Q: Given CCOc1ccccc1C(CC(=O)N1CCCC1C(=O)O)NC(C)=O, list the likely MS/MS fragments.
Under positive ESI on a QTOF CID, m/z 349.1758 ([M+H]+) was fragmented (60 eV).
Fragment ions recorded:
abundant: [91.055 [C7H7+], 103.055 [C8H7+], 114.056 [C5H8NO2+], 122.060 [C7H8NO+], 147.045 [C9H7O2+], 150.092 [C9H12NO+]]
less abundant: [70.065 [C4H8N+], 77.039 [C6H5+], 95.050 [C6H7O+], 105.070 [C8H9+], 107.049 [C7H7O+], 121.065 [C8H9O+]]
